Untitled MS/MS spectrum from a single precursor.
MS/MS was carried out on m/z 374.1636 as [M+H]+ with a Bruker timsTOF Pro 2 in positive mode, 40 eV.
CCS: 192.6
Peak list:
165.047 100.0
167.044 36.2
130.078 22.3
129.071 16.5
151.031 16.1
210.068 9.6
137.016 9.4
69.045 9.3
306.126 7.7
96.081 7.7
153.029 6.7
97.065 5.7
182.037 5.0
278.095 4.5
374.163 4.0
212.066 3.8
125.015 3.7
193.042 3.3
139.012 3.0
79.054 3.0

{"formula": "C20H24ClN3O2", "smiles": "O=C(NC1CC(Cn2ccnc2)CC1O)C1(c2ccccc2Cl)CCC1", "name": "rac-1-(2-chlorophenyl)-N-[(1R,2R)-2-hydroxy-4-[(1H-imidazol-1-yl)methyl]cyclopentyl]cyclobutane-1-carboxamide"}
